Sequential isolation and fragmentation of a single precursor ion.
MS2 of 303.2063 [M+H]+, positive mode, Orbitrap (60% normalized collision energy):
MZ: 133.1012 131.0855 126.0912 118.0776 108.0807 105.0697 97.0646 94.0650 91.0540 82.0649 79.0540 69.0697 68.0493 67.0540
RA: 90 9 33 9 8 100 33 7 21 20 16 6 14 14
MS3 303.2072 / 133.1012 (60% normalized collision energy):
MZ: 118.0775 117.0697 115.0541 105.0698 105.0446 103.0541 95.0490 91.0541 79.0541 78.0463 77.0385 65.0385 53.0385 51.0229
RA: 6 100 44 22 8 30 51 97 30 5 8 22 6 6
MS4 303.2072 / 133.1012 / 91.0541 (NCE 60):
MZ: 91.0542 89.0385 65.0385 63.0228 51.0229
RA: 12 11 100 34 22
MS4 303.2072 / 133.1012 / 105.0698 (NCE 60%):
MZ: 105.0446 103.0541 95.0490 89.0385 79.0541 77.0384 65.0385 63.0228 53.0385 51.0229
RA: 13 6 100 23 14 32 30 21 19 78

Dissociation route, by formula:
C18H27N2O2+, minus C8H14N2O2 gives C10H13+, minus C3H6 gives C7H7+
C18H27N2O2+, minus C8H14N2O2 gives C10H13+, minus C2H4 gives C8H9+
FORMULA	C18H26N2O2
SMILES	CC(C)c1ccc(CNC(=O)C23CCOCC2CNC3)cc1
